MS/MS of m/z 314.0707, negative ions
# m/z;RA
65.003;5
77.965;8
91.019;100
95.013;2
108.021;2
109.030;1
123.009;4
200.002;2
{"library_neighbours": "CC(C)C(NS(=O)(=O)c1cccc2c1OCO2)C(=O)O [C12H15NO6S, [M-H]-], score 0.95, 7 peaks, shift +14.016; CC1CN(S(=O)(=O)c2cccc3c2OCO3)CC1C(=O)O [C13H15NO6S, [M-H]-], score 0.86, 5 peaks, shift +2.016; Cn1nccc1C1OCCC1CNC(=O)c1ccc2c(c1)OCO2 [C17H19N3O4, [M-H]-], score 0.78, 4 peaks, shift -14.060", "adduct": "[M-H]-", "candidate_formulas": "C13H17NO6S (+1.0 ppm), C10H15F2NO8 (+4.5 ppm), C9H13N7O4S (+9.5 ppm); 56 CHNOPSFCl formulas within 10 ppm", "formula": "C13H17NO6S", "smiles": "CC(C)CC(NS(=O)(=O)c1cccc2c1OCO2)C(=O)O", "instrument": "Bruker timsTOF Pro 2", "collision_energy": "60 eV", "ccs": "165.8"}
